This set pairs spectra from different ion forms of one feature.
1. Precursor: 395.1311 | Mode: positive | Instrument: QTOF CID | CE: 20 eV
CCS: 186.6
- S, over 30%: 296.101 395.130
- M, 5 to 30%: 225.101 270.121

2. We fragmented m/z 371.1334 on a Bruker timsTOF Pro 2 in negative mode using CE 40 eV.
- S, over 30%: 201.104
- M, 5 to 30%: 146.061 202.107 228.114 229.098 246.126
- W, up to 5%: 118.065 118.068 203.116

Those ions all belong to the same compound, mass 372.1419 from 395.1311 as [M+Na]+; 372.1407 from 371.1334 as [M-H]-.
formula	C16H19F3N4O3
fragments	from the [M+Na]+ precursor, 296.101 C14H15N3NaO3+
smiles	N(C(=O)CNc1cc(C(=O)NC2CC2)ccc1C)C(=O)NCC(F)(F)F
